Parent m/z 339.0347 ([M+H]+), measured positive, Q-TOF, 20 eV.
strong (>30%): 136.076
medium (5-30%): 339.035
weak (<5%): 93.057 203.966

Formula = C14H15BrN2O3
Fragments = 136.076 C8H10NO+
Smiles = Cc1cc(Br)oc1C(=O)NC(CO)Cc1ccncc1
